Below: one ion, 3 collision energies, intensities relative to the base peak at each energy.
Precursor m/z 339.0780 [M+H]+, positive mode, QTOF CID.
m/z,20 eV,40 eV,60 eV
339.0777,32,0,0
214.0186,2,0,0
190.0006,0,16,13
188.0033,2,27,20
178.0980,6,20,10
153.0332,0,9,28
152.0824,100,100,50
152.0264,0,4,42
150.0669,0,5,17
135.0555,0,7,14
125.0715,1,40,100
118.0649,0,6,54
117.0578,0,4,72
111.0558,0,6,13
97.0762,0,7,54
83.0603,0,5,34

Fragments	188.0033 C8H8Cl2N+; 178.0980 C9H12N3O+; 152.0824 C7H10N3O+; 152.0264 C8H7ClN+; 150.0669 C7H8N3O+; 135.0555 C7H7N2O+; 118.0649 C8H8N+; 117.0578 C8H7N+
Formula	C15H16Cl2N4O
Smiles	Cn1ccnc(N2CCN(c3c(Cl)cccc3Cl)CC2)c1=O
